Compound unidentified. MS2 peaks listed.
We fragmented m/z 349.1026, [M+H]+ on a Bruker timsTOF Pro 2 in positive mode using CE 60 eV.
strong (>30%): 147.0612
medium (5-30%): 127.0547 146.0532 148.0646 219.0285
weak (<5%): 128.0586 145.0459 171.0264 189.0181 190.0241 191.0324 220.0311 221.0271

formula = C17H17FN2O3S
smiles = Cc1cc(C(=O)N2CCOC(C(N)=O)C2)sc1-c1ccc(F)cc1
